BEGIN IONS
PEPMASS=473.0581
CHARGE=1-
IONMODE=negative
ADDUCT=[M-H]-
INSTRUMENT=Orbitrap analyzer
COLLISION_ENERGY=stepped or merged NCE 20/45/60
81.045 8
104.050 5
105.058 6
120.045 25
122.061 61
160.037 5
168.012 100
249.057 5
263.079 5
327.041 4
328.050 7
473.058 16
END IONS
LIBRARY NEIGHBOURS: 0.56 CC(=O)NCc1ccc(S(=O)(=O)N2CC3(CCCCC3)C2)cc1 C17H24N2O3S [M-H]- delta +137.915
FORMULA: C18H17F3N4O4S2
PRECURSOR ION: C18H16F3N4O4S2-
FRAGMENTS: 160.037 C7H5F3N-, 104.050 C7H6N-, 81.045 C4H5N2-
RDBE: 11
SMILES: Cc1ccc(NS(=O)(=O)c2ccn(C)n2)cc1S(=O)(=O)Nc1cccc(C(F)(F)F)c1
